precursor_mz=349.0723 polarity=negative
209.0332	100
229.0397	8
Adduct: [M-H]-
Neutral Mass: 350.0791
Candidate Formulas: C16H10F4N4O (+1.4 ppm), C20H14O6 (+1.5 ppm), C16H18F4S2 (+2.8 ppm), C19H9F3N4 (+4.7 ppm); 59 CHNOPSFCl formulas within 5 ppm
Formula: C16H10F4N4O
Groups: amide; benzene ring; pyridine; pyrazole; trifluoromethyl; aryl fluoride
Smiles: O=C(Nc1ccncc1)c1cnn(-c2ccccc2F)c1C(F)(F)F
Instrument: Orbitrap ID-X
Collision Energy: NCE 30%
